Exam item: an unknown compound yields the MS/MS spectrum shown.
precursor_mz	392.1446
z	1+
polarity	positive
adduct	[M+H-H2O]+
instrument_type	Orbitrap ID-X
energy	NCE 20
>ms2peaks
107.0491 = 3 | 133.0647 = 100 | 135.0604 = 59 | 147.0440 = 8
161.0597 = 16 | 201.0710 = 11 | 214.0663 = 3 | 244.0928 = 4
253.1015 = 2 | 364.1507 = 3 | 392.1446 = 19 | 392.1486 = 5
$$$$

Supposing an [M+H-H2O]+ ion, M works out to 392.1446 + 17.0033 = 409.1479 Da.
Taking C24H21F2NO3 from the 74 candidates at 5 ppm (-2.6 ppm error, RDBE 14).
So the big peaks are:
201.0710 C13H10FO+, loss of C11H10FNO
161.0597 C10H9O2+, loss of C14H11F2N
147.0440 C9H7O2+, loss of C15H13F2N
135.0604 C9H8F+, loss of C15H12FNO2
133.0647 C9H9O+, loss of C15H11F2NO
Fragment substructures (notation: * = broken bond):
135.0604 *CCC(*)c1ccc(F)cc1
133.0647 *CCC(O)c1ccc(*)cc1
Verdict: Ezetimibe, formula C24H21F2NO3, SMILES O=C1C(CCC(O)c2ccc(F)cc2)C(c2ccc(O)cc2)N1c1ccc(F)cc1.
